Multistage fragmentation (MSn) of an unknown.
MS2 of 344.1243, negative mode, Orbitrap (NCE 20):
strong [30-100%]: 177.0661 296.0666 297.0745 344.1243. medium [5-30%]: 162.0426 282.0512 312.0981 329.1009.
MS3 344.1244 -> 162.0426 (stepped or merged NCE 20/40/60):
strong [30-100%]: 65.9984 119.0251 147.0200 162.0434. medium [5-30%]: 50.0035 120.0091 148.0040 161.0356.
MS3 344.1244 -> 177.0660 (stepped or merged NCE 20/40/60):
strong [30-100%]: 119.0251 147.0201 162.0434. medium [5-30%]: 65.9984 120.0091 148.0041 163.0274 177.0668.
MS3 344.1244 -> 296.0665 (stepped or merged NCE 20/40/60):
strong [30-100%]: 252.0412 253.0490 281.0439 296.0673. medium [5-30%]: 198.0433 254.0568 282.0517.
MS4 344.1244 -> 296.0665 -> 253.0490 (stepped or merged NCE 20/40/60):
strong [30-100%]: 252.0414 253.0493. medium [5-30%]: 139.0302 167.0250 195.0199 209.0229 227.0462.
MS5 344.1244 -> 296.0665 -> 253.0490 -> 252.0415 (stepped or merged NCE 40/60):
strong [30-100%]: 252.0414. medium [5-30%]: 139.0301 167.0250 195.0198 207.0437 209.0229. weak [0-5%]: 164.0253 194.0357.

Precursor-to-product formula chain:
C17H18N3O5- -(C9H12NO3)-> C8H6N2O2-
C17H18N3O5- -(C8H9NO3)-> C9H9N2O2-
C17H18N3O5- -(C2H8O)-> C15H10N3O4-
1. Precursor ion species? [M-H]-
2. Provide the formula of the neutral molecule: C17H19N3O5
3. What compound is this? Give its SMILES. COc1cc(OC)c(OC)cc1C=NNC(=O)c1ccc(=O)n(C)c1
